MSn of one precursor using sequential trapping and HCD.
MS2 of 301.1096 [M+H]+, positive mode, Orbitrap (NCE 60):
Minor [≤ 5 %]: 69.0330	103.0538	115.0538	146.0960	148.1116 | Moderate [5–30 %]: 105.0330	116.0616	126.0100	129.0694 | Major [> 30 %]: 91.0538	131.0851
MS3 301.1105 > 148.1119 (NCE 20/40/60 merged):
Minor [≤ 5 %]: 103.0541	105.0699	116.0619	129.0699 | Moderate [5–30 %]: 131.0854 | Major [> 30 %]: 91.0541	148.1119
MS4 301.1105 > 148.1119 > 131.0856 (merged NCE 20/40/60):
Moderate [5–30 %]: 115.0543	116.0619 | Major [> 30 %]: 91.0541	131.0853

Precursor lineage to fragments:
C17H18ClN2O+ -(C7H4ClNO)-> C10H14N+ -(H3N)-> C10H11+
- Candidate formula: C17H17ClN2O
- Assigned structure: O=C(Nc1ccc(Cl)cc1)N1CCC(c2ccccc2)C1
- Compound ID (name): N-(4-chlorophenyl)-3-phenylpyrrolidine-1-carboxamide
